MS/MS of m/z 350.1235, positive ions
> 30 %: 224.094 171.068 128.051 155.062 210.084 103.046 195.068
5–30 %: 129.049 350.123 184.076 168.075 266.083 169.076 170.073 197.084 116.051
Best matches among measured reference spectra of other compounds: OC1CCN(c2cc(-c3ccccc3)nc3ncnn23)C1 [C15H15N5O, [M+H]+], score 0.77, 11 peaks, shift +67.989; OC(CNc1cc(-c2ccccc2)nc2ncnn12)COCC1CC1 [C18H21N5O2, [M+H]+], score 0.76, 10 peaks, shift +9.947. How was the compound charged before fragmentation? [M+H]+. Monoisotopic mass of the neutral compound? 349.1150. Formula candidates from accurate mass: C12H22F3NO5S (-2.4 ppm), C11H25Cl2N3O5 (-2.6 ppm), C16H14F3N5O (+3.4 ppm), C17H23Cl2F2N (-3.8 ppm), C15H25Cl2N3S (+4.6 ppm); 77 CHNOPSFCl formulas within 10 ppm. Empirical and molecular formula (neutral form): C16H14F3N5O. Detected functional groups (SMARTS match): benzene ring, morpholine, pyrimidine, trifluoromethyl. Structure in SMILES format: c1ccccc1-c1cc(N2CCOC(C(F)(F)F)C2)n2ncnc2n1. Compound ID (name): 4-{5-phenyl-[1,2,4]triazolo[1,5-a]pyrimidin-7-yl}-2-(trifluoromethyl)morpholine. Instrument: Bruker timsTOF Pro 2. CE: 60 eV.
